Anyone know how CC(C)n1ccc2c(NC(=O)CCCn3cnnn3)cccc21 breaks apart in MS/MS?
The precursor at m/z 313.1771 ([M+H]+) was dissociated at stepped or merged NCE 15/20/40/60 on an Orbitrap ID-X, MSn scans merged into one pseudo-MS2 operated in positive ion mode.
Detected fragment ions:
[
243.149 = 100
131.060 = 30
173.107 = 24
201.102 = 10
133.076 = 8
183.092 = 8
145.076 = 6
159.055 = 5
117.057 = 5
143.073 = 4
104.049 = 4
175.123 = 4
187.123 = 4
132.068 = 2
69.033 = 2
]
